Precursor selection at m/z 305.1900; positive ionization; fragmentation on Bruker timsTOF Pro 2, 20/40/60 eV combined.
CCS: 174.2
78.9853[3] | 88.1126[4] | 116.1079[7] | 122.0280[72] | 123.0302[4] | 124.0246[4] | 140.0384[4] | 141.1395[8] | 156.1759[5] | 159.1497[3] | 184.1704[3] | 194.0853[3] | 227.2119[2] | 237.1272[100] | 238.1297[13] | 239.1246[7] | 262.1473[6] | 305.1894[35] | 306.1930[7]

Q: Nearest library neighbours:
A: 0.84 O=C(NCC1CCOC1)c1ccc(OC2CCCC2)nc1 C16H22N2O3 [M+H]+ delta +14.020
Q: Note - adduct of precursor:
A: [M+H]+
Q: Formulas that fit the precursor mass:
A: C12H22F2N6O (+1.3 ppm), C14H28N2O3S (+2.2 ppm), C15H21FN6 (+5.1 ppm); 14 CHNOPSFCl formulas within 10 ppm
Q: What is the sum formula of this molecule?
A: C14H28N2O3S
Q: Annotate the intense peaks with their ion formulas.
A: 262.1473 C12H24NO3S+; 237.1272 C9H21N2O3S+; 141.1395 C8H17N2+; 122.0280 C3H8NO2S+; 116.1079 C6H14NO+
Q: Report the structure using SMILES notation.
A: CC(C)CCN(C(=O)CN(C)S(C)(=O)=O)C1CCCC1
Q: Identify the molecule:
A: N-cyclopentyl-N-(3-methylbutyl)-2-(N-methylmethanesulfonamido)acetamide
